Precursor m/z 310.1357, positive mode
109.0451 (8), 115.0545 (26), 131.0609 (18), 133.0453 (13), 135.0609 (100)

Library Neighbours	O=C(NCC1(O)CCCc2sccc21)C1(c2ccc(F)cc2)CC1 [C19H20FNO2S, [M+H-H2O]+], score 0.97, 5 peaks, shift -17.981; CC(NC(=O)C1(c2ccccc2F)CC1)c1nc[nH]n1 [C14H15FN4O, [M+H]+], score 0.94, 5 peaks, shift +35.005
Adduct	[M+H]+
Candidate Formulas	C12H24ClN3O2S (+2.1 ppm), C18H16FN3O (+2.2 ppm), C10H20FN5O3S (+4.3 ppm), C7H18F3N5O5 (+7.8 ppm); 33 CHNOPSFCl formulas within 10 ppm
Formula	C18H16FN3O
Fragments	135.0609 C9H8F+; 133.0453 C9H6F+; 131.0609 C8H7N2+; 115.0545 C9H7+; 109.0451 C7H6F+
Smiles	O=C(NCc1nc2ccccc2[nH]1)C1(c2ccc(F)cc2)CC1
Instrument	Bruker timsTOF Pro 2
Collision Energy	40 eV
Ccs	177.2
